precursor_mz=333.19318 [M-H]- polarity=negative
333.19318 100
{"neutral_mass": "334.2005", "formula": "C17H26N4O3", "instrument": "Orbitrap ID-X", "collision_energy": "NCE 20%"}
